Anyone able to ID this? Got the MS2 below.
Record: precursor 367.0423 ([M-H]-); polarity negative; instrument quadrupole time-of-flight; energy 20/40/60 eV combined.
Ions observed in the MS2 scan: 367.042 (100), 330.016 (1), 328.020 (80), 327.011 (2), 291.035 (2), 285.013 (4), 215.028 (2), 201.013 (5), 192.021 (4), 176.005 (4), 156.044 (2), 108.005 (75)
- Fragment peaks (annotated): 328.020 C15H9ClN4OS-, 201.013 C10H5N2OS-, 108.005 C6H4S-
- Annotation, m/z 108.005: C6H4S-
- Predicted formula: C18H13ClN4OS
- Moieties: amide; thioether; benzene ring; pyridine; pyrazole; aryl chloride; alkyne
- Compound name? N-[1-(3-chloropyridin-2-yl)-1H-pyrazol-3-yl]-3-(prop-2-yn-1-ylsulfanyl)benzamide
- What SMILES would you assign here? C#CCSc1cccc(C(=O)Nc2ccn(-c3ncccc3Cl)n2)c1
